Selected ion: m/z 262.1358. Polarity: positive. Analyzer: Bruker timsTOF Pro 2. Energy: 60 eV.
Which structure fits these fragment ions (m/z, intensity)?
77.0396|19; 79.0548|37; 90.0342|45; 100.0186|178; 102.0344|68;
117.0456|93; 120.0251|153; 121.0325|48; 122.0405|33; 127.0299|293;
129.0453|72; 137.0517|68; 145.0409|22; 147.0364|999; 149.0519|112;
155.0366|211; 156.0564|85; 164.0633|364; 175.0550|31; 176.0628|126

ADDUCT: [M+H]+
FORMULA: C14H16FN3O
SMILES: C1(CNc2ncnc3c(F)cccc23)CCOCC1
